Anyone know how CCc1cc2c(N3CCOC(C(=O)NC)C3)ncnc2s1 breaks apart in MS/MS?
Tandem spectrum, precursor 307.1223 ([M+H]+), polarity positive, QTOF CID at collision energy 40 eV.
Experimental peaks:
163.0326 <18> [C8H7N2S+]
164.0384 <11>
179.0608 <25>
191.0519 <33>
192.0593 <50> [C9H10N3S+]
204.0599 <17> [C10H10N3S+]
206.0752 <96> [C10H12N3S+]
220.0548 <26> [C10H10N3OS+]
220.0911 <15> [C11H14N3S+]
234.0705 <11> [C11H12N3OS+]
248.0863 <100> [C12H14N3OS+]
307.1227 <30> [C14H19N4O2S+]
CCS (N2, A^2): 168.8
